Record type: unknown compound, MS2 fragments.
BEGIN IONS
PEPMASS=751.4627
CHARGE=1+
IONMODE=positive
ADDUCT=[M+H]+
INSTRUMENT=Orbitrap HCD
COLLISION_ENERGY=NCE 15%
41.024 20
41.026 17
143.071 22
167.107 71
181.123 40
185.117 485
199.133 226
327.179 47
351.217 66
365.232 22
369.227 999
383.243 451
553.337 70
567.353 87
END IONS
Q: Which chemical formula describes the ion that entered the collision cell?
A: C41H67O12+
Q: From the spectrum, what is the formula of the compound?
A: C41H66O12
Q: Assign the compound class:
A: Macrolides and analogues
Q: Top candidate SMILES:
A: CCC1CC2CCC(O2)C(C)C(=O)OC(C)CC2CCC(O2)C(C)C(=O)OC(C)CC2CCC(O2)C(C)C(=O)OC(C)CC2CCC(O2)C(C)C(=O)O1
Q: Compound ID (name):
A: Monactin
Q: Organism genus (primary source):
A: Streptomyces
